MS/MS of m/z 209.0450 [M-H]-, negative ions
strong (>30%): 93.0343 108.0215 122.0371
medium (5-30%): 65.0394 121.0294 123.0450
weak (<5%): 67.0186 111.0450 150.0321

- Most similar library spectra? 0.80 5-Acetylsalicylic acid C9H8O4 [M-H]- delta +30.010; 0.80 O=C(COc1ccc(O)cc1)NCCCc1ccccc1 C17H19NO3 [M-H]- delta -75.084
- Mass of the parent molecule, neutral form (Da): 210.0528
- What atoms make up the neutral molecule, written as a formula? C10H10O5
- What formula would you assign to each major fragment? 123.0450 C7H7O2-; 122.0371 C7H6O2-; 121.0294 C7H5O2-; 108.0215 C6H4O2-; 93.0343 C6H5O-; 65.0394 C5H5-
- Compound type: Benzoic acids and derivatives
- Compound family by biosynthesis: Shikimates and Phenylpropanoids > Coumarins
- Groups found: lactone, phenol, alcohol, benzene ring
- Suggested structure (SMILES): CC1OC(=O)c2c(O)ccc(O)c2C1O
- What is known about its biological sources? Paraconiothyrium sporulosum
- MS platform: Orbitrap ID-X
- Energy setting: 60% (normalized)
